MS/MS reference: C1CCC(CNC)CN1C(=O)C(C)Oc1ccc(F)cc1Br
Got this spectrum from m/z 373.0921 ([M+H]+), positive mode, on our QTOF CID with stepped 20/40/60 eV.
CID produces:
> 373.0925 ... 100
> 141.1155 ... 24
> 126.0922 ... 15
> 184.1576 ... 14
> 153.1156 ... 8
> 97.0892 ... 7
> 342.0506 ... 7
> 138.0482 ... 6
> 216.9666 ... 6
> 82.0659 ... 6
> 84.0816 ... 5
> 140.1074 ... 5
CCS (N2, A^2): 173.1
